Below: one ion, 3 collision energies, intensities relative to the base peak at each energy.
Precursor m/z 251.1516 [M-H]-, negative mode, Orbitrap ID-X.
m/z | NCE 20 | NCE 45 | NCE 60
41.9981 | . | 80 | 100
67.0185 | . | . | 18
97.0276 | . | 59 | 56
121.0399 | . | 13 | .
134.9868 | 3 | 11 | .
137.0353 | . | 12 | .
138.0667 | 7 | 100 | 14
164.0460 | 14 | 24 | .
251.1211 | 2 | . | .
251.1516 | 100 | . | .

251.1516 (C12H19N4O2-) rules the low-energy spectrum, and 41.9981 (CNO-) rules the high-energy one.
1. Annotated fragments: 164.0460 C7H6N3O2-; 138.0667 C6H8N3O-; 137.0353 C6H5N2O2-; 121.0399 C6H5N2O-; 97.0276 C3H3N3O-; 67.0185 C4H3O-; 41.9981 CNO-
2. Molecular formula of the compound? C12H20N4O2
3. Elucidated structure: CC(C)CCNC(=O)C1CCn2c(n[nH]c2=O)C1
